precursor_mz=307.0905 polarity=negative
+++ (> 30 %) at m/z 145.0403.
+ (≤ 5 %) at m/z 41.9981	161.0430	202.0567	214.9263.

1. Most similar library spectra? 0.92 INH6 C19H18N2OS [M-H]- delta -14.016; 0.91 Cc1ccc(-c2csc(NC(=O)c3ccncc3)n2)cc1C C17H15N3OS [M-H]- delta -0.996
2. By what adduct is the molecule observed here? [M-H]-
3. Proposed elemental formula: C18H16N2OS
4. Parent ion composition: C18H15N2OS-
5. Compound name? INH1
6. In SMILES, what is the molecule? Cc1ccc(-c2csc(NC(=O)c3ccccc3)n2)c(C)c1
7. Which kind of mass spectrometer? Orbitrap ID-X
8. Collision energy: NCE 60
